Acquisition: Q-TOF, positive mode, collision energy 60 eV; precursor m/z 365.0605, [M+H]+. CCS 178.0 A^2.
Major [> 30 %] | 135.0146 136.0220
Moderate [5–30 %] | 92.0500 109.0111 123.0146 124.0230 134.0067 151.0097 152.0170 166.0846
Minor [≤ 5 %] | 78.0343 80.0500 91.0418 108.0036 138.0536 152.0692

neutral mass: 364.0527
precursor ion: C14H16F3N2O2S2+
fragments: 166.0846 C7H11F3N+; 136.0220 C7H6NS+
formula: C14H15F3N2O2S2
rdbe: 7
smiles: CC1C(C(F)(F)F)CCCN1S(=O)(=O)c1cnc2ccsc2c1
